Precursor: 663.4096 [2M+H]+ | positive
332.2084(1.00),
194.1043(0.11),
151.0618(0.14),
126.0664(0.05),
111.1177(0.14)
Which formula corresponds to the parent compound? C17H25N5O2
Main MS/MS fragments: 332.2084 C17H26N5O2+; 194.1043 C8H12N5O+; 151.0618 C6H7N4O+; 111.1177 C8H15+
Please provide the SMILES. CC1CC(C)CC(C(=O)N(C)Cc2nnc3c(=O)n(C)ccn23)C1
Which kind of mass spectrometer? Bruker timsTOF Pro 2
Energy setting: 60 eV
CCS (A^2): 273.7
